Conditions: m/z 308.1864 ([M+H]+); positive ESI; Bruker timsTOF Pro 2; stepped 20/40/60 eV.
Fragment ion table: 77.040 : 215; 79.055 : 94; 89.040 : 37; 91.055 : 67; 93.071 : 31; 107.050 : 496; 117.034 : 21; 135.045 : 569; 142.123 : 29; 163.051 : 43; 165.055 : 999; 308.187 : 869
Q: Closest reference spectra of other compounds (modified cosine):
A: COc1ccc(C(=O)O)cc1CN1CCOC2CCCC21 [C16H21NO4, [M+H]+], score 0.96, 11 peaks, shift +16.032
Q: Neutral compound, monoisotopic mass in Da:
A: 307.1784
Q: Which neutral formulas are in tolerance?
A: C10H25N7O2S (+0.3 ppm), C17H25NO4 (+2.5 ppm), C15H27F2NOS (+3.2 ppm), C15H30FNS2 (-4.1 ppm); 15 CHNOPSFCl formulas within 10 ppm
Q: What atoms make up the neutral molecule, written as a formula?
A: C17H25NO4
Q: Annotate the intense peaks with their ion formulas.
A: 165.055 C9H9O3+, 135.045 C8H7O2+, 107.050 C7H7O+, 79.055 C6H7+, 77.040 C6H5+
Q: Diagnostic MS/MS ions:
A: 135.045 = methylenedioxybenzyl or methoxybenzoyl; 91.055 = benzyl/tropylium; 77.040 = phenyl
Q: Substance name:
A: 4-methoxy-3-{[2-(propan-2-yl)-1,4-oxazepan-4-yl]methyl}benzoic acid
Q: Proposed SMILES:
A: COc1ccc(C(=O)O)cc1CN1CCCOC(C(C)C)C1
